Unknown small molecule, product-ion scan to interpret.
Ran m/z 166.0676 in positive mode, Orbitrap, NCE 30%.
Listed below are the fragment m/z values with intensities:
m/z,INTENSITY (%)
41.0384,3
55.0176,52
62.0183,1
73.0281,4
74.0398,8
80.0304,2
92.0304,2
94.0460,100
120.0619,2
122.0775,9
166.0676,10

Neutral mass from [M+H]+: 166.0676 - 1.0073 = 165.0603 Da.
Formula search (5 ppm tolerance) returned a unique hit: C6H9F2NO2 [+1.1 ppm; RDBE 2].
Formulas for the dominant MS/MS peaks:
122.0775 C5H10F2N+, loss of carbon dioxide (CO2)
94.0460 C3H6F2N+, loss of C3H4O2
74.0398 C3H5FN+, loss of C3H5FO2
73.0281 C3H5O2+, loss of C3H5F2N
55.0176 C3H3O+, loss of C3H7F2NO
Putative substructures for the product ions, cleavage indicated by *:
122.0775 *C1CN(CC(F)F)C1
Final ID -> O=C(O)C1CN(CC(F)F)C1 | C6H9F2NO2
